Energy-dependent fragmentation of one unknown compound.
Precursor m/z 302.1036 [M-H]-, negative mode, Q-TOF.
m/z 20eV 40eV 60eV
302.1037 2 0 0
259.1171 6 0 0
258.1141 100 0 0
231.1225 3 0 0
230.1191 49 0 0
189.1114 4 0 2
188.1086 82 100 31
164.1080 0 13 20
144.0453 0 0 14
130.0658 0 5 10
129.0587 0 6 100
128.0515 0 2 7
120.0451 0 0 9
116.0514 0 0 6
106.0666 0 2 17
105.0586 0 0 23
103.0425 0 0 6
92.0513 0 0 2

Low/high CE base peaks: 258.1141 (C15H16NO3-) / 129.0587 (C9H7N-).
Question: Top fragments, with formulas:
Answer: 258.1141 C15H16NO3-; 230.1191 C14H16NO2-; 164.1080 C10H14NO-; 129.0587 C9H7N-; 106.0666 C7H8N-; 105.0586 C7H7N-
Question: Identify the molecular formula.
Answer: C16H17NO5
Question: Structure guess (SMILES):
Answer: CC(C)OCc1cccc(NC(=O)c2cc(C(=O)O)co2)c1
